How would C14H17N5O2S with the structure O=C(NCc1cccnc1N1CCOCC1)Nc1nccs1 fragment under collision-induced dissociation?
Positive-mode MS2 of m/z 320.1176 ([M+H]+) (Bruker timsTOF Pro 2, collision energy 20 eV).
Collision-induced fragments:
101.017 8 C3H5N2S+
165.102 3 C9H13N2O+
177.103 13 C10H13N2O+
194.129 2 C10H16N3O+
220.109 100 C11H14N3O2+
320.117 7 C14H18N5O2S+
CCS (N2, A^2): 171.3
